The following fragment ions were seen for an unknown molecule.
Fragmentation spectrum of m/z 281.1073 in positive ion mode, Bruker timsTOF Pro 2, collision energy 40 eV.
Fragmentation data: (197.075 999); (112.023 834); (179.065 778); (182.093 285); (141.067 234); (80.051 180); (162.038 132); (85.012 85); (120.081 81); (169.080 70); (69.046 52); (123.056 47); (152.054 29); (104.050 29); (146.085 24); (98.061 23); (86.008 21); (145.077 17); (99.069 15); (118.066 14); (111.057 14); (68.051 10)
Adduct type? [M+H]+
What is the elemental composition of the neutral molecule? C12H16N4O2S
Any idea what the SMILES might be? o1nc(C)nc1C1CC(O)CN1CCc1ccns1
